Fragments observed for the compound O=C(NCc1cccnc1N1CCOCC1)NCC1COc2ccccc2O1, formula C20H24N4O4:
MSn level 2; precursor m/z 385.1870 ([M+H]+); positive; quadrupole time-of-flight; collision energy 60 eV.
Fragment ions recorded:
m/z (Th) | 85.053 | 92.050 | 119.061 | 121.076 | 131.063 | 133.077 | 147.092 | 149.071 | 149.108 | 159.092 | 165.103 | 177.103
rel. int. | 6 | 48 | 8 | 100 | 5 | 38 | 14 | 38 | 17 | 5 | 16 | 21
label | - | C6H6N+ | C7H7N2+ | C7H9N2+ | C8H7N2+ | C8H9N2+ | C9H11N2+ | C8H9N2O+ | C9H13N2+ | C10H11N2+ | C9H13N2O+ | C10H13N2O+
Ion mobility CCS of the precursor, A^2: 187.6
